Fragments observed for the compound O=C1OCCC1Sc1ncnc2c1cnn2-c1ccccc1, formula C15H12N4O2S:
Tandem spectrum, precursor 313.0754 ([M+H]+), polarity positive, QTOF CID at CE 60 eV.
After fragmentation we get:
strong (>30%): 77.039 [C6H5+] 116.050 141.046 168.056 185.017 195.067 [C11H7N4+] 200.028 227.039 [C11H7N4S+]
medium (5-30%): 89.039 102.034 129.045 143.059
Collision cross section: 168.4
